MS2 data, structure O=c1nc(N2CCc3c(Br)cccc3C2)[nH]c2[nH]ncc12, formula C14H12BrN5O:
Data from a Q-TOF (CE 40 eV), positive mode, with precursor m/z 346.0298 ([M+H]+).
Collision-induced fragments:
104.059 (rel. 5)
116.063 (rel. 17) (C9H8+)
135.031 (rel. 94) (C5H3N4O+)
151.047 (rel. 5) (C5H5N5O+)
164.057 (rel. 100) (C6H6N5O+)
164.061 (rel. 13)
165.046 (rel. 6)
176.058 (rel. 5) (C7H6N5O+)
250.087 (rel. 8) (C14H10N4O+)
346.028 (rel. 19) (C14H13BrN5O+)
